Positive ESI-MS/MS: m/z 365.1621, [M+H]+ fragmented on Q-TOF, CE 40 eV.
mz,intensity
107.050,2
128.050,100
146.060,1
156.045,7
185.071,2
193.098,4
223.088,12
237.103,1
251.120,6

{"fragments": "251.120 C16H15N2O+; 223.088 C14H11N2O+; 193.098 C10H13N2O2+; 156.045 C10H6NO+; 128.050 C9H6N+", "formula": "C20H20N4O3", "smiles": "C(OC)c1nnc(C23CCC2CCN3C(=O)c2ccc3ccccc3n2)o1"}
